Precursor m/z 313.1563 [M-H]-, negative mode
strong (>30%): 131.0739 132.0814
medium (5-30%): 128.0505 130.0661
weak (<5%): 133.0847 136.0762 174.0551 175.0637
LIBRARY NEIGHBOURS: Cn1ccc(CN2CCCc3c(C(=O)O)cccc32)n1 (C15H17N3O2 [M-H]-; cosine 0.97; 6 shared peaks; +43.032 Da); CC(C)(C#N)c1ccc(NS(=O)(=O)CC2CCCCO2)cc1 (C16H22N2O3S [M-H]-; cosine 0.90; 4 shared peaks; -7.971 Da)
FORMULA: C18H22N2O3
FRAGMENTS: 132.0814 C9H10N-; 131.0739 C9H9N-; 130.0661 C9H8N-; 128.0505 C9H6N-
GROUPS: carboxylic acid; aniline nitrogen; benzene ring
SMILES: CCCc1nc(C)c(CN2CCCc3c(C(=O)O)cccc32)o1
NAME: 1-[(4-methyl-2-propyl-1,3-oxazol-5-yl)methyl]-1,2,3,4-tetrahydroquinoline-5-carboxylic acid
INSTRUMENT: Bruker timsTOF Pro 2
COLLISION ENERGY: 40 eV
CCS: 184.8
